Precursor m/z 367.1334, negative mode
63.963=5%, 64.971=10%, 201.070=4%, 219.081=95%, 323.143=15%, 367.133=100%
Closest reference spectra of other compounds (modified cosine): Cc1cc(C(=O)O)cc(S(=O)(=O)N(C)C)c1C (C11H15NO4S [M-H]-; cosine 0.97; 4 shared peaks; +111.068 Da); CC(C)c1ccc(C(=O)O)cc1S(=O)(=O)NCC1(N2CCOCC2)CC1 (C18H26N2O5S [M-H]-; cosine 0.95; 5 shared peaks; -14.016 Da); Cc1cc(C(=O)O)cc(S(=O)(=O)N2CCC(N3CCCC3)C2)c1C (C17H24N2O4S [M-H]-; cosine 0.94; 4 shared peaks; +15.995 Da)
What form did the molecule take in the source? [M-H]-
Formula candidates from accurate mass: C17H24N2O5S (+0.2 ppm), C14H26Cl2F4N2 (-0.7 ppm), C12H19F3N6O4 (-3.6 ppm), C12H25ClF4N4S (-4.8 ppm), C14H23ClF2N4O3 (-5.4 ppm); 99 CHNOPSFCl formulas within 10 ppm
Determine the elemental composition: C17H24N2O5S
Annotated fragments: 323.143 C16H23N2O3S-; 64.971 HO2S-; 63.963 O2S-
Unsaturation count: 7
Tentative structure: Cc1cc(C(=O)O)cc(S(=O)(=O)NCC2(N3CCOCC3)CC2)c1C
What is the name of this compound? 3,4-dimethyl-5-({[1-(morpholin-4-yl)cyclopropyl]methyl}sulfamoyl)benzoic acid
MS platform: Bruker timsTOF Pro 2
Collision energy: stepped 20/40/60 eV
CCS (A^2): 186.7
